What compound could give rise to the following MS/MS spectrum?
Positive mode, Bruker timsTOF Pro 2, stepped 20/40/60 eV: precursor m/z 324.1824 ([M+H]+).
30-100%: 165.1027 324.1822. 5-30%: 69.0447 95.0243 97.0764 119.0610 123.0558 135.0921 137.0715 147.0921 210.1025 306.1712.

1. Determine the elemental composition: C18H21N5O
2. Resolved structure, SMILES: CCn1ccnc1C1OCCC1Nc1ncnc2c(C)cccc12
